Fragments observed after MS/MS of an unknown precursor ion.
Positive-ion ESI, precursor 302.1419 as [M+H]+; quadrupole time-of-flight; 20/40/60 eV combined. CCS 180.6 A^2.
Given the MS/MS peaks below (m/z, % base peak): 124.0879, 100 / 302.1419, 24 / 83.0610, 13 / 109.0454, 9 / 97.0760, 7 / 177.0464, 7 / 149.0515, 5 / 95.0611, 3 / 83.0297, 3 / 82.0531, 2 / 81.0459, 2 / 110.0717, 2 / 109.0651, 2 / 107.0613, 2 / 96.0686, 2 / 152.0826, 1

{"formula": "C15H16FN5O", "smiles": "Cc1ccc(-c2noc(C(C)Nc3cnn(C)c3)n2)cc1F"}
